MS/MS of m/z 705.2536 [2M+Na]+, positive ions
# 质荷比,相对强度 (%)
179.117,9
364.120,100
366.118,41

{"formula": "C16H21ClFN3O2", "smiles": "CNC(=O)CC1CCN(C(=O)NCc2ccc(Cl)cc2F)CC1", "instrument": "Bruker timsTOF Pro 2", "collision_energy": "20/40/60 eV combined", "ccs": "247.5"}
